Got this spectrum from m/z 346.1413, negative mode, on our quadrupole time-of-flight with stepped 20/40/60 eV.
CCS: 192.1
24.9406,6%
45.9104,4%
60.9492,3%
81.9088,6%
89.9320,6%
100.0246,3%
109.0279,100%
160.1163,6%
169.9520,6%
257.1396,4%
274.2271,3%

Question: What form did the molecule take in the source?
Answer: [M-H]-
Question: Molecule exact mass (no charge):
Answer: 347.1481
Question: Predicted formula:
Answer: C17H21N3O5
Question: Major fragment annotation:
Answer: 109.0279 C6H5O2-
Question: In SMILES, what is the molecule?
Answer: Cc1ccc(C2COCCN2C(=O)NCCNC(=O)c2ccco2)o1
Question: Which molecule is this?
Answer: N-{2-[(furan-2-yl)formamido]ethyl}-3-(5-methylfuran-2-yl)morpholine-4-carboxamide
